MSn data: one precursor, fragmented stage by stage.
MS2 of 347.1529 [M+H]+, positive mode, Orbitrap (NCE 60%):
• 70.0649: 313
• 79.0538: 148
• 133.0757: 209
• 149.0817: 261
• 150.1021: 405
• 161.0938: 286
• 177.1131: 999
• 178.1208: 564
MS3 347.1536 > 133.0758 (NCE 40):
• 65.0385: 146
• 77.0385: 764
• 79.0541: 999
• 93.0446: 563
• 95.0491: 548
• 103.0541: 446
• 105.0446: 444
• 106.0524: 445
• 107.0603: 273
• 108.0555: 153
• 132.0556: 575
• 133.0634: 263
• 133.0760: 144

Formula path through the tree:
C17H23N4O2S+ -(C9H14N2O2S)-> C8H9N2+
Formula: C17H22N4O2S
Smiles: CCc1ccc(S(=O)(=O)NCc2nccc(N3CCCC3)n2)cc1
